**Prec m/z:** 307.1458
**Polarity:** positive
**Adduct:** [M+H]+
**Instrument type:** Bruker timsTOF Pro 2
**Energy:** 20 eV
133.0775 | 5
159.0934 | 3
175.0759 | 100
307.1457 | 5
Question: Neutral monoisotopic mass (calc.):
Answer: 306.1380
Question: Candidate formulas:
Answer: C16H19FN2O3 (+1.8 ppm), C10H21F3N2O5 (-5.7 ppm), C9H22N8S2 (-7.7 ppm); 32 CHNOPSFCl formulas within 10 ppm
Question: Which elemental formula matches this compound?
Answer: C16H19FN2O3
Question: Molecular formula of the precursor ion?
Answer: C16H20FN2O3+
Question: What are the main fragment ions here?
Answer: 175.0759 C11H11O2+, 159.0934 C7H12FN2O+, 133.0775 C5H10FN2O+
Question: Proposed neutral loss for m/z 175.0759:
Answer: C5H9FN2O
Question: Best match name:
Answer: 3-fluoro-N-[1-(7-methoxy-1-benzofuran-2-yl)ethyl]pyrrolidine-3-carboxamide
Question: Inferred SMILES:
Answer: COc1cccc2cc(C(C)NC(=O)C3(F)CCNC3)oc12
